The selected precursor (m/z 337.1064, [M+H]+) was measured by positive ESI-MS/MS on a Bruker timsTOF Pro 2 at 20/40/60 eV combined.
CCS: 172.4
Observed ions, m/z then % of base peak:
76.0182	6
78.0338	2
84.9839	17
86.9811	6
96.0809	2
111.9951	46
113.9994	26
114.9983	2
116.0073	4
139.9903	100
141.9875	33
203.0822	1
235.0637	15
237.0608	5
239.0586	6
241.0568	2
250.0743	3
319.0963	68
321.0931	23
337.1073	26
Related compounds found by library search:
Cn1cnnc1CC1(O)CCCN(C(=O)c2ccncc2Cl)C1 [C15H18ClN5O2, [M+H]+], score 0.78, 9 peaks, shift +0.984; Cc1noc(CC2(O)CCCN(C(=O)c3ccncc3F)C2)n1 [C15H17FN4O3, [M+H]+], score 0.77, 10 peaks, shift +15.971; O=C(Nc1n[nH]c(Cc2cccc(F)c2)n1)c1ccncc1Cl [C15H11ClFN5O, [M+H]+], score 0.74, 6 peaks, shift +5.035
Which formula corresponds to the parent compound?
C15H17ClN4O3
Identify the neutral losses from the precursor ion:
H2O (water) to 319.0963
Candidate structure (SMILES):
Cc1noc(CC2(O)CCCN(C(=O)c3ccncc3Cl)C2)n1
